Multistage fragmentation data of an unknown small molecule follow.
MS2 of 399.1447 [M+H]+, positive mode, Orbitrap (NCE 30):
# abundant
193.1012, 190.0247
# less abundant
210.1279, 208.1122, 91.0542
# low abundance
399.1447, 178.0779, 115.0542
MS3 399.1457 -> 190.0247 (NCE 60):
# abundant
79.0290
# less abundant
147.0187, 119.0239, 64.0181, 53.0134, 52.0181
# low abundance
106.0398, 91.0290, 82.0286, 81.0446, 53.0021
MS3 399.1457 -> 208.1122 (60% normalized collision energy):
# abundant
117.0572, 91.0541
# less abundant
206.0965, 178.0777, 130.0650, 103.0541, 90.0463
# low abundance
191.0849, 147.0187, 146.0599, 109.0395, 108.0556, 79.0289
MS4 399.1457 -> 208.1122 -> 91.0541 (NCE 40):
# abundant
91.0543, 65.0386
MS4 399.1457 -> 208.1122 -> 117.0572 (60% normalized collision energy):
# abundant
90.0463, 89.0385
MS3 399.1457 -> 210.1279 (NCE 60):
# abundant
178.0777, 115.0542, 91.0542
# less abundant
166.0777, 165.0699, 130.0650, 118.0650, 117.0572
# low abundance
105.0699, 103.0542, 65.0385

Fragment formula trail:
C23H19N4O3+ -(C15H15N)-> C8H4N3O3+
C23H19N4O3+ -(C8H5N3O3)-> C15H14N+ -(C8H7N)-> C7H7+
C23H19N4O3+ -(C8H5N3O3)-> C15H14N+ -(C7H7)-> C8H7N+
C23H19N4O3+ -(C8H3N3O3)-> C15H16N+
Suggest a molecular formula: C23H18N4O3
Can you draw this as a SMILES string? O=C(c1cnc2[nH]c(=O)[nH]c(=O)c2c1)N1Cc2ccccc2C(c2ccccc2)C1
